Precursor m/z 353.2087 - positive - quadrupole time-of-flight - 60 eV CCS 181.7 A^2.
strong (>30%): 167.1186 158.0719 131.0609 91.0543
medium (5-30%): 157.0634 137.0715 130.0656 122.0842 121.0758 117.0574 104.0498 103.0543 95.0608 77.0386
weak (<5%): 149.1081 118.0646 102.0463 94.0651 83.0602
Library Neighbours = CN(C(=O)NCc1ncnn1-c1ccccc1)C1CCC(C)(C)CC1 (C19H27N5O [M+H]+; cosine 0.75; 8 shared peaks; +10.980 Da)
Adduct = [M+H]+
Candidate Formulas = C19H24N6O (+0.7 ppm), C15H32N2O5S (-5.0 ppm), C16H30F2N2O2S (+5.2 ppm), C12H29N6O4P (+7.5 ppm); 37 CHNOPSFCl formulas within 10 ppm
Formula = C19H24N6O
Fragments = 158.0719 C9H8N3+, 131.0609 C8H7N2+, 91.0543 C7H7+
Name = {[(2R,3S)-2-(1-methyl-1H-pyrazol-5-yl)oxan-3-yl]methyl}[phenyl(4H-1,2,4-triazol-3-yl)methyl]amine
Smiles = Cn1nccc1C1OCCCC1CNC(c1ccccc1)c1nnc[nH]1
